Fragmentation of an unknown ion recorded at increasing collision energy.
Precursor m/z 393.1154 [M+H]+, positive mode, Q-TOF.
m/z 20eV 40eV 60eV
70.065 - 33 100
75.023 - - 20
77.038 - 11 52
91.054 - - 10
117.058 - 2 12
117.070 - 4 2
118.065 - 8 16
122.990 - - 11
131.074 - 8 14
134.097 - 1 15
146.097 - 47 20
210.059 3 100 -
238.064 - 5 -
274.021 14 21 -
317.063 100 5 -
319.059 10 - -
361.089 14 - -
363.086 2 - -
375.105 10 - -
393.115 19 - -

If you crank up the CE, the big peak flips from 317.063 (C12H17N2O4S2+) to 70.065 (C4H8N+).
Q: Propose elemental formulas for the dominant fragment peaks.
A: 361.089 C14H21N2O5S2+; 317.063 C12H17N2O4S2+; 274.021 C10H12NO4S2+; 210.059 C10H12NO2S+; 122.990 C6H3OS+; 77.038 C6H5+; 75.023 C6H3+; 70.065 C4H8N+
Q: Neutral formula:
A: C15H24N2O6S2
Q: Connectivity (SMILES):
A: C(C(O)COC)N(C)S(=O)(=O)c1ccc(S(=O)(=O)N2CCCC2)cc1
